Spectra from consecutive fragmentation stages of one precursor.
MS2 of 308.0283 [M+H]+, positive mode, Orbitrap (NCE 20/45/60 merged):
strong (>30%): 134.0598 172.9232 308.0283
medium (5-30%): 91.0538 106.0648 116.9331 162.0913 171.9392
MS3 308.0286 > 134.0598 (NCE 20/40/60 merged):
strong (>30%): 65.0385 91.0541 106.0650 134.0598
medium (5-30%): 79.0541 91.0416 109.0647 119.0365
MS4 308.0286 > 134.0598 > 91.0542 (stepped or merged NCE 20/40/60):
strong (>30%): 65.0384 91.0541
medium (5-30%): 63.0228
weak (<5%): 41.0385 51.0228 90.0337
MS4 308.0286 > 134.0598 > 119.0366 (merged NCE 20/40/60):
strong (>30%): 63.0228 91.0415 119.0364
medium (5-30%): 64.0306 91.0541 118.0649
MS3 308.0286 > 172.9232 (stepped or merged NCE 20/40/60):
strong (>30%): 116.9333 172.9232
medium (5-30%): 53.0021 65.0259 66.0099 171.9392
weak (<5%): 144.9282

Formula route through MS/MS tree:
C14H15BrNO2+ -(C6H7BrO)-> C8H8NO+ -(CHNO)-> C7H7+
C14H15BrNO2+ -(C6H7BrO)-> C8H8NO+ -(CH3)-> C7H5NO+
C14H15BrNO2+ -(C9H13N)-> C5H2BrO2+
FORMULA: C14H14BrNO2
SMILES: CCN(C(=O)c1ccc(Br)o1)c1cccc(C)c1
